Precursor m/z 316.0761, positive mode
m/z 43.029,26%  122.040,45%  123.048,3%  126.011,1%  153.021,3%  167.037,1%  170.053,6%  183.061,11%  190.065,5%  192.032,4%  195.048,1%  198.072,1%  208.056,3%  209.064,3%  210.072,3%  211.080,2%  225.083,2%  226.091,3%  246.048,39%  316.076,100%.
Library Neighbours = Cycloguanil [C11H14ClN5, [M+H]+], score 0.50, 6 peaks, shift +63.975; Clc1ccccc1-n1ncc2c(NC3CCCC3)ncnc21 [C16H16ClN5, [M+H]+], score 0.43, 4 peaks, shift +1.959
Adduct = [M+H]+
Neutral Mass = 315.0687
Formula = C15H11ClFN5
Groups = benzene ring, pyridine, aryl fluoride, aryl chloride
Smiles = Cc1cc(-c2nnc(N)nc2-c2ccc(F)cc2)cc(Cl)n1
Instrument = Orbitrap ID-X
Collision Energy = NCE 20/45/60 merged
